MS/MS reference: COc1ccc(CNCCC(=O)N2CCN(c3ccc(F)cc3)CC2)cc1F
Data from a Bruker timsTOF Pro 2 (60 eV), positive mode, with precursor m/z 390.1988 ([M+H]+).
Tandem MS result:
LOW ABUNDANCE (below 5%): [109.0454	124.0325	91.0548 [C7H7+]]
LESS ABUNDANT (5-30%): [77.0396	105.0340 [C7H5O+]	96.0376]
ABUNDANT (above 30% of base peak): [139.0560]
